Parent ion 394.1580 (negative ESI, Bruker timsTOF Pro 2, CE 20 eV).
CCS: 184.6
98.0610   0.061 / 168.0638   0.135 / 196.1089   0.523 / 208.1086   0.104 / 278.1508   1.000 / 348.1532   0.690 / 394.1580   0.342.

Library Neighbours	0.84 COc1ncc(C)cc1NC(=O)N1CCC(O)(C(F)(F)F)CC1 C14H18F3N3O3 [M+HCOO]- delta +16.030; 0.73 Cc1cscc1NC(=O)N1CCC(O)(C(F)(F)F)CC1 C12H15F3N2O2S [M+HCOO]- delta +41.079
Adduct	[M+HCOO]-
Candidate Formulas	C15H28ClN3O2S (+2.1 ppm), C12H27Cl2F2N5 (-3.9 ppm), C13H24FN5O3S (+4.0 ppm), C15H22F3N3O3 (-4.4 ppm), C16H20F5N3 (+5.9 ppm); 51 CHNOPSFCl formulas within 10 ppm
Formula	C15H22F3N3O3
Fragments	348.1532 C15H21F3N3O3-; 278.1508 C14H20N3O3-; 196.1089 C9H14N3O2-
Smiles	C1CC(O)(C(F)(F)F)CCN1C(=O)NCCCc1c(C)noc1C
